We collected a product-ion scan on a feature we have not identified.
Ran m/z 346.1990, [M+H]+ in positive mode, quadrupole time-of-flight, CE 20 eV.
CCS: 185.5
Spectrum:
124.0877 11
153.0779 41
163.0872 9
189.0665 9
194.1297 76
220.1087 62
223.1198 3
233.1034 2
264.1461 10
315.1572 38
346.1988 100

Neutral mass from [M+H]+: 346.1990 - 1.0073 = 345.1917 Da.
Within 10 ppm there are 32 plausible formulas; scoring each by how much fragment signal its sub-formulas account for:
C16H23N7O2 +1.2 ppm, 100%
C11H26F3N7S -1.5 ppm, 92%
C16H31N3OS2 +2.5 ppm, 96%
C14H22F3N7 +8.2 ppm, 96%
Peak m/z 189.0665 is consistent with C10H9N2O2+, a subformula of C16H23N7O2 but not of C14H22F3N7.
Record: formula C16H23N7O2; mass accuracy +1.2 ppm; RDBE 9; chosen by fragment support.
Assign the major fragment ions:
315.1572 C15H19N6O2+, loss of methylamine (CH5N)
220.1087 C11H14N3O2+, loss of C5H10N4
194.1297 C10H16N3O+, loss of C6H8N4O
153.0779 C6H9N4O+, loss of C10H15N3O
124.0877 C6H10N3+, loss of C10H14N4O2
In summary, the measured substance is CCn1nc(C)nc1NC(=O)C1CCC(=O)N(C)C1c1nccn1C, of composition C16H23N7O2.
